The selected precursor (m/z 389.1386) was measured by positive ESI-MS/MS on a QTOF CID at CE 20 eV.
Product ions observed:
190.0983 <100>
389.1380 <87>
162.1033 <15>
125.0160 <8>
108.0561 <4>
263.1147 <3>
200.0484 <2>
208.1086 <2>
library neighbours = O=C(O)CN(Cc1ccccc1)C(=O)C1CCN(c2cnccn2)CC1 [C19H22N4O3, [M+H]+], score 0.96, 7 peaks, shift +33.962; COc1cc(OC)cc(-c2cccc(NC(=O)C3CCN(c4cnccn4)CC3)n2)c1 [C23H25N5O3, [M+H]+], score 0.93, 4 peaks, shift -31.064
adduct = [M+H]+
formula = C19H21ClN4O3
fragments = 263.1147 C12H15N4O3+, 190.0983 C10H12N3O+, 162.1033 C9H12N3+, 125.0160 C7H6Cl+, 108.0561 C5H6N3+
diagnostic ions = 125.0160 = chlorobenzyl
groups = carboxylic acid; amide; benzene ring; piperidine; aryl chloride
smiles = O=C(O)CN(Cc1ccc(Cl)cc1)C(=O)C1CCN(c2cnccn2)CC1
